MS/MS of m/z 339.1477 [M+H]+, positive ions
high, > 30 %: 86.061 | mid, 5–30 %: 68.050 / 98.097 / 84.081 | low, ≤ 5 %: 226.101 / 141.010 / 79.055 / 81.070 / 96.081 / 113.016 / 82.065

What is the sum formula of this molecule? C17H23ClN2O3
PRECURSOR_FORMULA: C17H24ClN2O3+
What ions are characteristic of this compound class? 84.081 = tetrahydropyridinium (piperidine type)
What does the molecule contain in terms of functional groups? amide, alcohol, secondary amine, benzene ring, piperidine, pyrrolidine, aryl chloride
Name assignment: (3R,5S)-5-{3-[(2-chlorophenoxy)methyl]piperidine-1-carbonyl}pyrrolidin-3-ol
Best-matching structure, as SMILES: O=C(C1CC(O)CN1)N1CCCC(COc2ccccc2Cl)C1
Instrument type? Bruker timsTOF Pro 2
Which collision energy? 60 eV
CCS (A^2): 173.7
